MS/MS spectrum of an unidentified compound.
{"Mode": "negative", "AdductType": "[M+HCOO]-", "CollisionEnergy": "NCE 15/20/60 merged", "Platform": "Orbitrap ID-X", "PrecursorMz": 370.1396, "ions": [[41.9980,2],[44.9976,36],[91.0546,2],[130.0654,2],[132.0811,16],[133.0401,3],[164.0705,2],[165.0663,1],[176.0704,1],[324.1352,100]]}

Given [M+HCOO]-, one obtains M = 370.1396 - 44.9982 = 325.1414 Da.
Mass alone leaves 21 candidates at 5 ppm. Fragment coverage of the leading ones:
C18H19N3O3 -3.8 ppm, 100%
C9H21FN7O3P -4.2 ppm, 96%
C10H21ClFN7O2 -4.7 ppm, 85%
Assigned: C18H19N3O3; ppm error -3.8; rings + double bonds 11.
Sub-formulas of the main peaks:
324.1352 C18H18N3O3-, loss of formic acid from the adduct (CH2O2)
132.0811 C9H10N-, loss of C10H10N2O5
With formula C18H19N3O3, the structure that explains the spectrum is O=C(NCc1ccccn1)C1COCC(=O)N1Cc1ccccc1.
Positional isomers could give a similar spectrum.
